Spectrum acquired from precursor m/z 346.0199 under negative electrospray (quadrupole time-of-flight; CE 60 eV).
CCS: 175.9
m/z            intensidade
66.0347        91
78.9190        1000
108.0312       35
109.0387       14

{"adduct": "[M-H]-", "formula": "C15H14BrN3O2", "smiles": "NC(=O)c1c[nH]c(C(=O)N2CCc3c(Br)cccc3C2)c1"}
